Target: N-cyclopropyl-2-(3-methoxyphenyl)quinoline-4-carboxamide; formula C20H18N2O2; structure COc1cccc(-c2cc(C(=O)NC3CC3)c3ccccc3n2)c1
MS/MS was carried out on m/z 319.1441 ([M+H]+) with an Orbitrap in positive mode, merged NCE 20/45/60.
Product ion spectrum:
data = [(91.0539, 2), (192.0803, 5), (204.0806, 8), (220.0757, 8), (221.1200, 6), (234.0912, 3), (235.0990, 32), (248.1307, 6), (249.1147, 7), (262.1219, 4), (264.1380, 24), (276.1260, 3), (291.1491, 26), (319.1441, 100)]
